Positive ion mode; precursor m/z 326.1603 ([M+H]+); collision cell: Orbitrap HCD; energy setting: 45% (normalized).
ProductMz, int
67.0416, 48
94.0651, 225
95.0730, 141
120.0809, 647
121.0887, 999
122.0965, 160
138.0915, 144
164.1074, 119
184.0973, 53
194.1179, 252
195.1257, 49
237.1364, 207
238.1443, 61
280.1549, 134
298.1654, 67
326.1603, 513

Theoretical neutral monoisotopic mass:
325.1525
Formulas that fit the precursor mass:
C14H23ClF3N3 (-0.7 ppm), C17H27NOS2 (-1.2 ppm), C16H23NO6 (+1.5 ppm), C15H18F3N5 (+4.9 ppm); 16 CHNOPSFCl formulas within 5 ppm
MolecularFormula:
C16H23NO6
What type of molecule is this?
Organoheterocyclic compounds / Pyrrolizines
Structure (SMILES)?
CC1C(=O)OCC2=CCN3CCC(OC(=O)C(C)(O)C1(C)O)C23
